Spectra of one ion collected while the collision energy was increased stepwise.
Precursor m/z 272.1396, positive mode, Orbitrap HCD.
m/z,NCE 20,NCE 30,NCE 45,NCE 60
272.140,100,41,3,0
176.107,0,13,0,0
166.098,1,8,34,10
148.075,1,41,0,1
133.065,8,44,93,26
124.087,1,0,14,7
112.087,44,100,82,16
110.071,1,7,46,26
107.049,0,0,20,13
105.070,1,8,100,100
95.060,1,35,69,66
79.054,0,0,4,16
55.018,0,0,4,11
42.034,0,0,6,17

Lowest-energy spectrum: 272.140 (C15H18N3O2+) on top. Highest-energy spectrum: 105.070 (C8H9+) on top.
{"adduct": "[M+H]+", "fragments": "166.098 C8H12N3O+; 148.075 C9H10NO+; 133.065 C9H9O+; 124.087 C6H10N3+; 112.087 C5H10N3+; 110.071 C5H8N3+; 107.049 C7H7O+; 105.070 C8H9+", "formula": "C15H17N3O2", "smiles": "Cc1n[nH]c(C)c1NC(=O)C1COc2ccccc2C1"}
